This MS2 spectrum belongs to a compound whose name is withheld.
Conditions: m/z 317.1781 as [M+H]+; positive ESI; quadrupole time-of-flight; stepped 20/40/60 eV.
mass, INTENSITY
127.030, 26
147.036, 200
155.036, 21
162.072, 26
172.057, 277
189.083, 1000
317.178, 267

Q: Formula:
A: C17H21FN4O
Q: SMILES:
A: c1ccc(N2CCCC2C(=O)N2CCN(C)CC2)c(C#N)c1F
Q: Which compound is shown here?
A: 2-fluoro-6-[2-(4-methylpiperazine-1-carbonyl)pyrrolidin-1-yl]benzonitrile
